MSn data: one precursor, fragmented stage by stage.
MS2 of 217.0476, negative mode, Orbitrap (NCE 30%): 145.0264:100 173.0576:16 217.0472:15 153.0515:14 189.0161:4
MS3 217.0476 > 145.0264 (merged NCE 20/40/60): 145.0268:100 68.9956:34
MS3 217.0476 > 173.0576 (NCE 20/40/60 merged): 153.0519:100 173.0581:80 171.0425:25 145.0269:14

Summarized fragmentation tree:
C10H8F3O2- -(C3H4O2)-> C7H4F3-
C10H8F3O2- -(CO2)-> C9H8F3-
1. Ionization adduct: [M-H]-
2. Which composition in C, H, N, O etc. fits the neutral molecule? C10H9F3O2
3. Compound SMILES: O=C(O)CCc1cccc(C(F)(F)F)c1
